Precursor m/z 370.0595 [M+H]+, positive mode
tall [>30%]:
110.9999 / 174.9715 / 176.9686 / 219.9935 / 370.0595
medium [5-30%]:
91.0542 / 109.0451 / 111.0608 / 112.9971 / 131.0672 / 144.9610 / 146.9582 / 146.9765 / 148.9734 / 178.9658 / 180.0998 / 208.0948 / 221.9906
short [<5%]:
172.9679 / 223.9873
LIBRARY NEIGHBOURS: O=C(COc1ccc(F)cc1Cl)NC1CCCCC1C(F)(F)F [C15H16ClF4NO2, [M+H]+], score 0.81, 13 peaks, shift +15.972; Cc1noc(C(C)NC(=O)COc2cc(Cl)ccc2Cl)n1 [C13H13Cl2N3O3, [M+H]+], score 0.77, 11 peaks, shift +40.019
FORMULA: C15H16Cl2F3NO2
NAME: 2-(2,5-dichlorophenoxy)-N-[3-(trifluoromethyl)cyclohexyl]acetamide
SMILES: O=C(COc1cc(Cl)ccc1Cl)NC1CCCC(C(F)(F)F)C1
INSTRUMENT: Bruker timsTOF Pro 2
COLLISION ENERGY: stepped 20/40/60 eV
CCS: 183.0
